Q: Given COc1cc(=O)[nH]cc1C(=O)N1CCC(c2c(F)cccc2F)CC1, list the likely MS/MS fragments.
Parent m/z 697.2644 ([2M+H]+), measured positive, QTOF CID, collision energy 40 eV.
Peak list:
198.1093 21 C11H14F2N+
216.1029 38
349.1362 999 C18H19F2N2O3+
